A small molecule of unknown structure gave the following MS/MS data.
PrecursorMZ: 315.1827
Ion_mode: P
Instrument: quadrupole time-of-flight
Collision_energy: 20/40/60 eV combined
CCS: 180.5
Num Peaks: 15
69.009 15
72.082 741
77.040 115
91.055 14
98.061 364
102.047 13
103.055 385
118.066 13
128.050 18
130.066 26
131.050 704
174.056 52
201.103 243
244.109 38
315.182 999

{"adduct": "[M+H]+", "formula": "C17H22N4O2", "smiles": "CCc1noc(-c2ccc(CCNC(=O)N3CCCC3)cc2)n1"}
